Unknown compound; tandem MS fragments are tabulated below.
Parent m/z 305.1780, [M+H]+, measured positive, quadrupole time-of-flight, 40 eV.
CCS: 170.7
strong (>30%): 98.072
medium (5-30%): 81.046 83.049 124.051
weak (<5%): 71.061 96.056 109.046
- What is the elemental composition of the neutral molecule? C16H21FN4O
- Which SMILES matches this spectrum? Fc1ccc(CC(NC(=O)Nc2ccnn2C)C(C)C)cc1
